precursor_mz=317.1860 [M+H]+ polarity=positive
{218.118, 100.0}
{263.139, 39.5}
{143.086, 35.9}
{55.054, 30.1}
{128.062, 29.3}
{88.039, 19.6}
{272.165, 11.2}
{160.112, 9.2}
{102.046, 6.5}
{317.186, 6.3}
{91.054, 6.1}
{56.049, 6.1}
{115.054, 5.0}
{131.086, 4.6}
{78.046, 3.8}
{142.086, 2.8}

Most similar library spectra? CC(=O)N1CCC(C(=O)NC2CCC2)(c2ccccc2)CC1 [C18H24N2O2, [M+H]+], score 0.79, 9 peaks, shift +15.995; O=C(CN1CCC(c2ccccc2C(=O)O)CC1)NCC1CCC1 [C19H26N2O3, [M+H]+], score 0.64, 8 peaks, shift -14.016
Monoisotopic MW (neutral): 316.1787
Formula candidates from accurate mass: C18H24N2O3 (+0.1 ppm), C9H26FN6O3P (-0.3 ppm), C10H26ClFN6O2 (-0.8 ppm), C11H21FN8O2 (+5.0 ppm); 14 CHNOPSFCl formulas within 5 ppm
Composition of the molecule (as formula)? C18H24N2O3
For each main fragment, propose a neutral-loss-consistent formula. 272.165 C17H22NO2+, 263.139 C14H19N2O3+, 218.118 C13H16NO2+, 160.112 C11H14N+, 143.086 C11H11+, 128.062 C10H8+, 88.039 C3H6NO2+, 55.054 C4H7+
What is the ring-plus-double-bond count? 8
Annotated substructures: amide; benzene ring; piperidine
Structural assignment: NC(=O)C1(c2ccccc2)CCN(C(=O)COCC2CC2)CC1
Instrument: Orbitrap ID-X, MSn scans merged into one pseudo-MS2
Energy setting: merged NCE 20/30/40/60
